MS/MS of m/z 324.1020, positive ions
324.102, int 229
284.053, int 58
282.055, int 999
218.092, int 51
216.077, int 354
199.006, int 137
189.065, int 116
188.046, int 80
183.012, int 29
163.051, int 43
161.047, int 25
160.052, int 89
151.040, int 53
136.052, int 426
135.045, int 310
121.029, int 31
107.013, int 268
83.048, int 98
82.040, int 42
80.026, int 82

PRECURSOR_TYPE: [M+H]+. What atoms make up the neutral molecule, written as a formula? C14H17N3O4S. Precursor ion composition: C14H18N3O4S+. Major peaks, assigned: 282.055 C11H12N3O4S+, 135.045 C8H7O2+, 107.013 C6H3O2+. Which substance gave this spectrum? N-[1-(propan-2-yl)-1H-pyrazol-5-yl]-2,3-dihydro-1,4-benzodioxine-6-sulfonamide. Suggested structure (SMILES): CC(C)n1nccc1NS(=O)(=O)c1ccc2c(c1)OCCO2. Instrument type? Bruker timsTOF Pro 2. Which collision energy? stepped 20/40/60 eV. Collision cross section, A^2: 173.8.
